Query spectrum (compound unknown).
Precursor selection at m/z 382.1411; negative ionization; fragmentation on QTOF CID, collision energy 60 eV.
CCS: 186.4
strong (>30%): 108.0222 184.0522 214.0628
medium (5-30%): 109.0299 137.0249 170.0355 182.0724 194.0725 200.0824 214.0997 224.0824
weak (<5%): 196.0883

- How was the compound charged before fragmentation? [M-H]-
- What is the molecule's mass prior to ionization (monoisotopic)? 383.1481
- What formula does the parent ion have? C20H20N3O5-
- Identify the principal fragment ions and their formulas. 214.0628 C11H8N3O2-; 200.0824 C11H10N3O-; 184.0522 C10H6N3O-; 182.0724 C11H8N3-; 170.0355 C9H4N3O-
- What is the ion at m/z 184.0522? C10H6N3O-
- From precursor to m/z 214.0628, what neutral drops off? C9H12O3
- what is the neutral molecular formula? C20H21N3O5
- Unsaturation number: 12
- Present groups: amide; lactam; aniline nitrogen; benzene ring
- Structure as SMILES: CC1C(=O)Nc2cc(C(=O)NCCOc3ccc4c(c3)OCO4)ccc2N1C
